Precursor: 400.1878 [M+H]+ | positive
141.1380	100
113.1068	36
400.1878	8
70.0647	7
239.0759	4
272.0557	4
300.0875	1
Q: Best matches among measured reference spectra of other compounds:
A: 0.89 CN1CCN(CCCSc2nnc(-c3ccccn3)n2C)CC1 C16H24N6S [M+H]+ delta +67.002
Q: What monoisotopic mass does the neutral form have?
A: 399.1803
Q: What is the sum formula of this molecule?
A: C22H29N3S2
Q: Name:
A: thiethylperazine
Q: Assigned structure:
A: c12ccccc1N(CCCN1CCN(C)CC1)c1cc(SCC)ccc1S2
Q: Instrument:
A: Orbitrap ID-X
Q: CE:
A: 30% (normalized)
